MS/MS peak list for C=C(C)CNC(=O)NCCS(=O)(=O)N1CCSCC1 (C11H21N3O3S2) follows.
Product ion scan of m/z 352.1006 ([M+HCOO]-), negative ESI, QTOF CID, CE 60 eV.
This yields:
strong (>30%): 120.011 149.037 104.989
medium (5-30%): 77.977 78.986 63.961 113.071 144.059 132.013
weak (<5%): 150.101
CCS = 186.8
